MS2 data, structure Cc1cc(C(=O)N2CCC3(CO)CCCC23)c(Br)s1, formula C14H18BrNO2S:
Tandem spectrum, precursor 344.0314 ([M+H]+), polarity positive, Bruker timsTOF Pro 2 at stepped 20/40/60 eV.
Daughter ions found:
79.0555 2 C6H7+
96.0036 9 C5H4S+
107.0866 2 C8H11+
130.9498 3
174.9220 9 C5H4BrS+
202.9168 100 C6H4BrOS+
344.0318 66 C14H19BrNO2S+
